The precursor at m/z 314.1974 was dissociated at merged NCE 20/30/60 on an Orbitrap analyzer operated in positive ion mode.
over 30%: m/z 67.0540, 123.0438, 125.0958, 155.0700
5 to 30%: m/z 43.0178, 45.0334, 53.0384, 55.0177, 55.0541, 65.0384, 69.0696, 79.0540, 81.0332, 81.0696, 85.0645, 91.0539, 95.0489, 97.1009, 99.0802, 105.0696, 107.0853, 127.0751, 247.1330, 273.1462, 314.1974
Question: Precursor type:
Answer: [M+NH4]+
Question: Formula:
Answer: C16H24O5
Question: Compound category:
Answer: Alcohols and polyols
Question: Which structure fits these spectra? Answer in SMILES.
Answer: COC1C(=O)CCC2(CO2)C1(O)C1(C)OC1CC=C(C)C
Question: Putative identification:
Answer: Ovalicin
